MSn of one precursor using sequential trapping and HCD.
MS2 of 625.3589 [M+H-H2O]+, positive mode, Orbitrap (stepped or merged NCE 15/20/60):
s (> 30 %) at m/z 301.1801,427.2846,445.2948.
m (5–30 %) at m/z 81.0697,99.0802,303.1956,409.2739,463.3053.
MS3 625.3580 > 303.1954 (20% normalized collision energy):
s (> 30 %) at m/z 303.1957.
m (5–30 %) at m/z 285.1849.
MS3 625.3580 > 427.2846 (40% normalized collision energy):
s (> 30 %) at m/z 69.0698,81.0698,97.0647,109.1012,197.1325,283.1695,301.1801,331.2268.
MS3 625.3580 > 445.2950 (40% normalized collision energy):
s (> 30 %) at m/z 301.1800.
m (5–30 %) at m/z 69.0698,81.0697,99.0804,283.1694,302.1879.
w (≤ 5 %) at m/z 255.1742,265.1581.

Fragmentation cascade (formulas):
C33H53O11+ -(C14H26O8)-> C19H27O3+
C33H53O11+ -(C6H14O7)-> C27H39O4+
C33H53O11+ -(C6H12O6)-> C27H41O5+
{"formula": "C33H54O12", "class": "Bile acids, alcohols and derivatives", "np_class": "Terpenoids; Steroids; Ecdysteroids", "smiles": "CC(C)(CCC(O)C(C)(O)C1CCC2(O)C3=CC(=O)C4CC(O)C(O)CC4(C)C3CCC12C)OC1OC(CO)C(O)C(O)C1O"}
